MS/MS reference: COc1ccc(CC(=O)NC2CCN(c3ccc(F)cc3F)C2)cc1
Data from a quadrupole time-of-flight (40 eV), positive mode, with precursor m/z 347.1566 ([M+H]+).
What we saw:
77.039 (rel. 2) = C6H5+
121.066 (rel. 100)
140.032 (rel. 10) = C7H4F2N+
142.047 (rel. 4) = C7H6F2N+
180.063 (rel. 3) = C10H8F2N+
182.079 (rel. 62) = C10H10F2N+
199.105 (rel. 6) = C10H13F2N2+
CCS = 183.2
